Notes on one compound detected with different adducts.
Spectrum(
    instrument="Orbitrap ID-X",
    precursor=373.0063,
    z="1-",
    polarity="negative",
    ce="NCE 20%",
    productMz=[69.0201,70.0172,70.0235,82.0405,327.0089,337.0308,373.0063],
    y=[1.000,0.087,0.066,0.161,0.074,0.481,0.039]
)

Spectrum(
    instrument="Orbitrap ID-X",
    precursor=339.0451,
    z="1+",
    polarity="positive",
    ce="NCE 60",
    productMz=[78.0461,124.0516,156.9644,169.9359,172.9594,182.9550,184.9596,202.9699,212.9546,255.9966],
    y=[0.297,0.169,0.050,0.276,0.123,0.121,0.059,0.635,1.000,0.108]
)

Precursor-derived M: 338.0369 from 373.0063 as [M+Cl]-; 338.0378 from 339.0451 as [M+H]+.
Q: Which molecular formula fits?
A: C13H15BrN4O2
Q: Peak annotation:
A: from the [M+H]+ precursor, 255.9966 C10H11BrNO2+, 212.9546 C8H6BrO2+, 184.9596 C7H6BrO+, 172.9594 C6H6BrO+, 78.0461 C6H6+
Q: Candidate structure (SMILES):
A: COc1cc(Br)cc(C(=O)NCCn2cnnc2C)c1
